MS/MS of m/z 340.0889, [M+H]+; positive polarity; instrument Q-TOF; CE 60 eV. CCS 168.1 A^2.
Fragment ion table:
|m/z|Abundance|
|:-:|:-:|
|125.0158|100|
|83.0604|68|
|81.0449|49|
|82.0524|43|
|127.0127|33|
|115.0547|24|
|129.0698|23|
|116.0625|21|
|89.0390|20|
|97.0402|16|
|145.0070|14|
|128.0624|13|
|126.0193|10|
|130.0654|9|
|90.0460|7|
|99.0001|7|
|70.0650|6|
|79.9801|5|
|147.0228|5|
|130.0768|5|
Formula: C15H18ClN3O2S
Name: 5-({2-[(2-chlorophenyl)methyl]pyrrolidin-1-yl}sulfonyl)-1-methyl-1H-pyrazole
Smiles: Cn1nccc1S(=O)(=O)N1CCCC1Cc1ccccc1Cl
